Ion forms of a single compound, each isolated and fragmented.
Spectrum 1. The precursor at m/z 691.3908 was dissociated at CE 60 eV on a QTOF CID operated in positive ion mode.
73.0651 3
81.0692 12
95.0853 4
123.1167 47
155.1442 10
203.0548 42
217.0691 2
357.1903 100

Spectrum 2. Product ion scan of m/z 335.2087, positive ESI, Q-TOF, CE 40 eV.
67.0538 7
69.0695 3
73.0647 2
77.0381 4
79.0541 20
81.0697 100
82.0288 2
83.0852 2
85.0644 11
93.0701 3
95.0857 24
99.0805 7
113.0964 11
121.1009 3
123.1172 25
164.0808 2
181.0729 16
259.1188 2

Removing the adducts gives 334.2008 from 691.3908 as [2M+Na]+; 334.2014 from 335.2087 as [M+H]+.
FORMULA: C17H26N4O3
FRAGMENTS: from the [M+H]+ precursor, 181.0729 C7H9N4O2+, 123.1172 C9H15+, 95.0857 C7H11+, 81.0697 C6H9+, 79.0541 C6H7+
SMILES: CCC1(CC)C(Nc2c(C#N)c(=O)n(C)c(=O)n2C)C(C)C1OC
